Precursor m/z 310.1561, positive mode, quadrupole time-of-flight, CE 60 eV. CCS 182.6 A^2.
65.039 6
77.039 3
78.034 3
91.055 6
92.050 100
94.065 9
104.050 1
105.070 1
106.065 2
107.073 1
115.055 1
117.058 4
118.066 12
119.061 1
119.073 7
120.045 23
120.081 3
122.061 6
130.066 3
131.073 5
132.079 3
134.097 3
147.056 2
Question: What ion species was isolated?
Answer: [M+H]+
Question: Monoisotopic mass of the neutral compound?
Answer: 309.1477
Question: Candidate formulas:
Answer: C15H20FN3O3 (-0.1 ppm), C18H19N3O2 (+3.5 ppm), C14H25ClFNO3 (-6.1 ppm), C13H17F2N7 (-8.2 ppm); 26 CHNOPSFCl formulas within 10 ppm
Question: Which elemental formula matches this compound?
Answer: C18H19N3O2
Question: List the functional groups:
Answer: amide, lactam, benzene ring, pyridine, piperazine
Question: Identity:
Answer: 1-(4-methylphenyl)-4-(6-methylpyridine-3-carbonyl)piperazin-2-one
Question: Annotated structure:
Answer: O=C(c1ccc(C)nc1)N1CCN(c2ccc(C)cc2)C(=O)C1
